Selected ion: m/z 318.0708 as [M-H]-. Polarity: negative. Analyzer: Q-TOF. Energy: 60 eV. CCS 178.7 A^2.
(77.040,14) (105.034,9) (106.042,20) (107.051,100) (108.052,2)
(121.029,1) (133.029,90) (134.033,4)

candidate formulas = C9H17Cl2F2N5O (+0.8 ppm), C17H15ClFNO2 (+1.7 ppm), C16H15FNO3P (+2.3 ppm), C13H13F4N3S (+4.5 ppm), C12H13ClF3N5 (-9.7 ppm); 64 CHNOPSFCl formulas within 10 ppm
formula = C17H15ClFNO2
precursor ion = C17H14ClFNO2-
fragments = 133.029 C8H5O2-; 107.051 C7H7O-; 105.034 C7H5O-; 77.040 C6H5-
smiles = O=C(Cc1ccccc1O)NC1CC1c1c(F)cccc1Cl
